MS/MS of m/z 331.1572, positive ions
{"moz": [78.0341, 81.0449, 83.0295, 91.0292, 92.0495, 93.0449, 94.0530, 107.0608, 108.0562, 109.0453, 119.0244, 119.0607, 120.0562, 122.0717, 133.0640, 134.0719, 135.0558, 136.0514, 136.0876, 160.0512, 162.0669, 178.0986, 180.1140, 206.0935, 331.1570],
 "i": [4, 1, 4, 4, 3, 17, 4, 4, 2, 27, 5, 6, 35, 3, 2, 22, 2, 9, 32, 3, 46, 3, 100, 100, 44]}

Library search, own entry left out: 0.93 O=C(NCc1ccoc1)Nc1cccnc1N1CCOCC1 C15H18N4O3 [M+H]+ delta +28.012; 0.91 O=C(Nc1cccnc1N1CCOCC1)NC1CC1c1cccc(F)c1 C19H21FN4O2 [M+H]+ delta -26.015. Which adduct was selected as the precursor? [M+H]+. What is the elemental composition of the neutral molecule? C17H19FN4O2. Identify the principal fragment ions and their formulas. 206.0935 C10H12N3O2+; 119.0607 C7H7N2+; 119.0244 C6H3N2O+; 109.0453 C7H6F+; 107.0608 C6H7N2+; 94.0530 C5H6N2+; 93.0449 C5H5N2+; 91.0292 C5H3N2+. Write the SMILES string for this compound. O=C(NCc1cccc(F)c1)Nc1cccnc1N1CCOCC1. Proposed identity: 3-[(3-fluorophenyl)methyl]-1-[2-(morpholin-4-yl)pyridin-3-yl]urea. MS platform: Bruker timsTOF Pro 2. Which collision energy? stepped 20/40/60 eV. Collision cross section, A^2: 176.9.
